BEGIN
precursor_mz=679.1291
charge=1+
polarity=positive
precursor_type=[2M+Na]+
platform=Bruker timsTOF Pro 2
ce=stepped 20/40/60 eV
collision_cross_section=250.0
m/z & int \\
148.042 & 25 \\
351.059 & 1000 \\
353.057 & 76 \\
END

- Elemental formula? C14H14F2N2O3S
- Which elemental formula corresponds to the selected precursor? C28H28F4N4NaO6S2+
- Identity: 3-fluoro-N-(3-fluoropyridin-2-yl)-4-methoxy-N,2-dimethylbenzene-1-sulfonamide
- Structure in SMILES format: COc1ccc(S(=O)(=O)N(C)c2ncccc2F)c(C)c1F
